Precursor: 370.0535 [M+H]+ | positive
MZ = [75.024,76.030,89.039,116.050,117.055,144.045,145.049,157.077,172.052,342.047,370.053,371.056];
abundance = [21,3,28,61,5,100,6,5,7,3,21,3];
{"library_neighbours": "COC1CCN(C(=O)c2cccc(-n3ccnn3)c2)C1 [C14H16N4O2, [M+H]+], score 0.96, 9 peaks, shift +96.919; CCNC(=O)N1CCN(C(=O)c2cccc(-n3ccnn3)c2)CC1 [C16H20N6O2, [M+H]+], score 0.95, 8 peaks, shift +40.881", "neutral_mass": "369.0451", "formula": "C17H12ClN5OS", "precursor_ion": "C17H13ClN5OS+", "rdbe": "14", "groups": "amide, benzene ring, thiazole, aryl chloride", "smiles": "c1cc(Cl)cc2sc(N(C)C(=O)c3cccc(-n4ccnn4)c3)nc12", "name": "N-(6-chloro-1,3-benzothiazol-2-yl)-N-methyl-3-(1H-1,2,3-triazol-1-yl)benzamide", "instrument": "Bruker timsTOF Pro 2", "collision_energy": "stepped 20/40/60 eV", "ccs": "188.1"}
